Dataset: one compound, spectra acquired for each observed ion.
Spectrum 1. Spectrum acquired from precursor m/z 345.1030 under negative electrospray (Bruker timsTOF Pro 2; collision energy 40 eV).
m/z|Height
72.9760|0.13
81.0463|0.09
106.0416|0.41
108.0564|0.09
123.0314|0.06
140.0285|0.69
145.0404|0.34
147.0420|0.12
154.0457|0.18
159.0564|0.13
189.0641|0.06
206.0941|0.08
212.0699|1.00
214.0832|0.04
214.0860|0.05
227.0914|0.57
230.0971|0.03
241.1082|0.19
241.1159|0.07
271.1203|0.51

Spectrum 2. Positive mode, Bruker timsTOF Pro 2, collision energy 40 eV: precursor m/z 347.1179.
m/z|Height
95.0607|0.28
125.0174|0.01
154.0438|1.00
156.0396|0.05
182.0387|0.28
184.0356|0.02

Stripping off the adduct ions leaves 346.1103 from 345.1030 as [M-H]-; 346.1106 from 347.1179 as [M+H]+.
1. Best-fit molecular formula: C16H18N4O3S
2. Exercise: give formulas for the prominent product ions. from the [M-H]- precursor, 154.0457 C6H8N3S-, 140.0285 C5H6N3S-, 108.0564 C5H6N3-, 106.0416 C5H4N3-, 72.9760 C2HOS-
3. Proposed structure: Cc1cc(N)nc(SCC(=O)Nc2ccc3c(c2)OCCCO3)n1
